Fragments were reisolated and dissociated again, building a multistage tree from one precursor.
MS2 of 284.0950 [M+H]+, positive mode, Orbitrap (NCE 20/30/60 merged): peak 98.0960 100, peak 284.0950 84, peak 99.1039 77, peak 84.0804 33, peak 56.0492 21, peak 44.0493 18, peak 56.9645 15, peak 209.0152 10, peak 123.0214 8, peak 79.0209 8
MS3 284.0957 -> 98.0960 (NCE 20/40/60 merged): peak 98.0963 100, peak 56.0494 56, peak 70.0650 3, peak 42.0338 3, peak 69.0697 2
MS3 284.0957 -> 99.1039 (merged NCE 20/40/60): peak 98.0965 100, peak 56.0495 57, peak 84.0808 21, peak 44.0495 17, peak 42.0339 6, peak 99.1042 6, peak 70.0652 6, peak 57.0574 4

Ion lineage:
C13H18NO4S+ -(C7H6O4S)-> C6H12N+
C13H18NO4S+ -(C7H5O4S)-> C6H13N+
FORMULA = C13H17NO4S
SMILES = CC1CCN(S(=O)(=O)c2ccc(C(=O)O)cc2)CC1
